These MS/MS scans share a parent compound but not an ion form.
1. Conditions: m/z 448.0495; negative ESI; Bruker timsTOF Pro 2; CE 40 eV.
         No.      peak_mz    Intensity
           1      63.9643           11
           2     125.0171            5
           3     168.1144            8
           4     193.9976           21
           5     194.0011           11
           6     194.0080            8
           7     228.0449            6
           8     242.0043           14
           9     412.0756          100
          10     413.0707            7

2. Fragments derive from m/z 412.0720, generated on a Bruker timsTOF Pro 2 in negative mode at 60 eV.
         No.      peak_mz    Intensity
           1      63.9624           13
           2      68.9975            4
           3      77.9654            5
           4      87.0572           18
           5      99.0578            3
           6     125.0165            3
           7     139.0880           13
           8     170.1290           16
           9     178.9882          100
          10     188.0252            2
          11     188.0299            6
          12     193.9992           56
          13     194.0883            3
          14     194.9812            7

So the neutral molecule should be 413.0801 from 448.0495 as [M+Cl]-; 413.0793 from 412.0720 as [M-H]-.
1. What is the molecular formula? C15H19ClF3N3O3S
2. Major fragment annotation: from the [M+Cl]- precursor, 412.0756 C15H18ClF3N3O3S-; 168.1144 C8H14N3O-; 63.9643 O2S-
3. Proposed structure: CNC(=O)CN1CCC(NS(=O)(=O)c2ccc(Cl)cc2C(F)(F)F)CC1
